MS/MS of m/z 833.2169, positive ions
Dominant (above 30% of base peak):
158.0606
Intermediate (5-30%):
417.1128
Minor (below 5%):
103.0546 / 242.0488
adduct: [2M+H]+
formula: C20H20N2O6S
fragments: 158.0606 C10H8NO+
smiles: COc1ccc(C(=O)OCc2ncc(-c3ccccc3)o2)cc1S(=O)(=O)N(C)C
name: (5-phenyl-1,3-oxazol-2-yl)methyl 3-(dimethylsulfamoyl)-4-methoxybenzoate
instrument: Bruker timsTOF Pro 2
collision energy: 40 eV
ccs: 271.5
